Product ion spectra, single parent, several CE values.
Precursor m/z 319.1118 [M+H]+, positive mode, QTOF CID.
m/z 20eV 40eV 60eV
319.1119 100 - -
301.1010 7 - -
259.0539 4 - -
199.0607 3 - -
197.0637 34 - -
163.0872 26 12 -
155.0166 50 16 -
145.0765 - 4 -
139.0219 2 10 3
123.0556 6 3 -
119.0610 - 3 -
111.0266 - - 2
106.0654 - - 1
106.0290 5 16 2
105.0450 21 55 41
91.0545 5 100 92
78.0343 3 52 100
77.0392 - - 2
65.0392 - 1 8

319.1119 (C16H19N2O3S+) rules the low-energy spectrum, and 78.0343 (C5H4N+) rules the high-energy one.
Question: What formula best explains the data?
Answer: C16H18N2O3S
Question: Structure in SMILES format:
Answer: c1cc(C)ccc1S(=O)(=O)CC(C)NC(=O)c1ccccn1
